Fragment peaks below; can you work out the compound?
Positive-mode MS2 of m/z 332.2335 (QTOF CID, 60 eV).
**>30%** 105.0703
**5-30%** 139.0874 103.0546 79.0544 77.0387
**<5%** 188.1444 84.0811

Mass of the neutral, [M+H]+ basis: 332.2335 - 1.0073 = 331.2262 Da
Searched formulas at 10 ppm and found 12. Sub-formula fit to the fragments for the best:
C19H29N3O2 +0.7 ppm, 100%
C12H29N9S -1.3 ppm, 86%
C12H26FN9O +5.4 ppm, 90%
C15H25N9 +8.9 ppm, 97%
Fragment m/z 139.0874 (C7H11N2O+) is derivable from C19H29N3O2 only; C15H25N9 lacks the atoms for it.
Preferred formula C19H29N3O2 -- +0.7 ppm, RDBE 7, strongest fragment support.
Fragment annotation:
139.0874 C7H11N2O+, loss of C12H19NO
105.0703 C8H9+, loss of C11H21N3O2
103.0546 C8H7+, loss of C11H23N3O2
79.0544 C6H7+, loss of C13H23N3O2
77.0387 C6H5+, loss of C13H25N3O2; phenyl
For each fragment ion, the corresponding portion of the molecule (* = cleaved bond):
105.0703 *CCc1ccccc1
103.0546 *CCc1ccccc1
79.0544 *c1ccccc1
77.0387 *c1ccccc1
The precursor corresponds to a C19H29N3O2 species with structure N1(CCc2ccccc2)CCC(CNC(=O)NCC2(O)CCC2)C1.
